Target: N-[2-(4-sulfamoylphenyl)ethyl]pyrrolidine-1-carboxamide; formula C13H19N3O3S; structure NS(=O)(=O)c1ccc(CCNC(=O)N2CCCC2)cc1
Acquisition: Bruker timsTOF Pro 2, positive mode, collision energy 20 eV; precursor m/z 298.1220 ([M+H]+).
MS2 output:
70.065;25
72.081;76
98.060;25
127.087;7
217.134;13
233.129;31
298.122;100
